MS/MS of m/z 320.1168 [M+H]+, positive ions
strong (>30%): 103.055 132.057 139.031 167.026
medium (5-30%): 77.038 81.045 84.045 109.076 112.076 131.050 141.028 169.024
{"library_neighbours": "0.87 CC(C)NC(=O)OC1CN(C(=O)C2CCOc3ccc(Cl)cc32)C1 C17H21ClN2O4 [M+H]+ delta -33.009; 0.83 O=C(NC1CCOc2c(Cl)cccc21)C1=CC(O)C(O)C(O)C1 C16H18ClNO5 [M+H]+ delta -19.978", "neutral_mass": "319.1088", "candidate_formulas": "C16H18ClN3O2 (+2.4 ppm), C14H14FN5O3 (+4.6 ppm), C9H12F3N9O (-6.8 ppm), C13H22ClN3O2S (-8.2 ppm), C10H23Cl2N3O4 (+9.3 ppm); 54 CHNOPSFCl formulas within 10 ppm", "formula": "C16H18ClN3O2", "diagnostic_ions": "77.038 = phenyl", "groups": "amide; benzene ring; pyrazole; aryl chloride", "smiles": "O=C(NCCCn1cccn1)C1COc2ccc(Cl)cc2C1", "instrument": "Bruker timsTOF Pro 2", "collision_energy": "60 eV", "ccs": "170.2"}
